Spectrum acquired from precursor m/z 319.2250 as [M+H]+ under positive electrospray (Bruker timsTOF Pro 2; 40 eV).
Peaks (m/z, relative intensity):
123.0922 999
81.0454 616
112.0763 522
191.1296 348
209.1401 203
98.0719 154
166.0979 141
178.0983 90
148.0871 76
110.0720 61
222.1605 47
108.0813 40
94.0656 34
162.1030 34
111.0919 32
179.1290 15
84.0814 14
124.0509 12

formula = C16H26N6O
groups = alcohol; tertiary amine; piperidine; imidazole
smiles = CC(C)n1ccnc1CN1CCCC(O)(Cc2nncn2C)C1
